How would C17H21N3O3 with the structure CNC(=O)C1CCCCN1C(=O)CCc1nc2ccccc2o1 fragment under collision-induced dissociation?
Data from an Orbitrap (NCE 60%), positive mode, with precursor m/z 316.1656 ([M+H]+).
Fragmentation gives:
#	m/e	RA	Annotation
1	84.081	103	C5H10N+
2	93.033	26	C6H5O+
3	111.044	28
4	132.044	537	C8H6NO+
5	146.060	689	C9H8NO+
6	174.055	1000	C10H8NO2+
